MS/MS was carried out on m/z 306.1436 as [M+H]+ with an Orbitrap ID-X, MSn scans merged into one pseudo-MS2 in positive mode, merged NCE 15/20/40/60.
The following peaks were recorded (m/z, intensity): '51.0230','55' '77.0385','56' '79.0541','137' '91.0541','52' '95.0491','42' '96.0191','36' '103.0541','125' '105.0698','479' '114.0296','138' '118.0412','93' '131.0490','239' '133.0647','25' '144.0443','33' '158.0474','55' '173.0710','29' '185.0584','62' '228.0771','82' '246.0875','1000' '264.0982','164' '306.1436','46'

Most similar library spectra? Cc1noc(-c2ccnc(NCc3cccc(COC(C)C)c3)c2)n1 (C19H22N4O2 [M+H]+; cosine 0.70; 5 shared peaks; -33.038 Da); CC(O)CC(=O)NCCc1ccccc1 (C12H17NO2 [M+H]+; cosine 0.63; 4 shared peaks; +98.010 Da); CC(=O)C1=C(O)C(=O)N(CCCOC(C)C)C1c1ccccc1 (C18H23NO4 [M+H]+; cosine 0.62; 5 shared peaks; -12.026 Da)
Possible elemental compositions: C16H20FN3S (+0.4 ppm), C9H20N7O3P (-0.7 ppm), C15H22ClF2NO (+1.7 ppm), C13H18F3N3O2 (+4.0 ppm), C15H19N3O4 (-4.0 ppm); 13 CHNOPSFCl formulas within 5 ppm
Empirical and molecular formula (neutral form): C15H19N3O4
Product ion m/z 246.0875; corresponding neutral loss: C3H8O
Informative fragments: 91.0541 = benzyl/tropylium; 77.0385 = phenyl
What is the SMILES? COc1ccccc1C(O)Cn1cnc(C(=O)OC(C)C)n1
